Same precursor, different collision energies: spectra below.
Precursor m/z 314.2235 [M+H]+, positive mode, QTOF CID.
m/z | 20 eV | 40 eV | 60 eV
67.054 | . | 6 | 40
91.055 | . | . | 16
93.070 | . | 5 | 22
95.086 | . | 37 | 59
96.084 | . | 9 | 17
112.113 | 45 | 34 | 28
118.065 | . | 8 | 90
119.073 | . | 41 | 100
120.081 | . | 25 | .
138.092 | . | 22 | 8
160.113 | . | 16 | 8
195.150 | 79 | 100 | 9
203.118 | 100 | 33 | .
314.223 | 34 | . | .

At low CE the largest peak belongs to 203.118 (C12H15N2O+); by high CE, 119.073 (C8H9N+) is largest.
Q: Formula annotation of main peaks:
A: 203.118 C12H15N2O+; 195.150 C11H19N2O+; 160.113 C11H14N+; 138.092 C8H12NO+; 120.081 C8H10N+; 119.073 C8H9N+; 118.065 C8H8N+; 112.113 C7H14N+
Q: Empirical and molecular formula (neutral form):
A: C19H27N3O
Q: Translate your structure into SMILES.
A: C1CC12CCCN(C(=O)NCC(C)N1CCc3ccccc31)C2
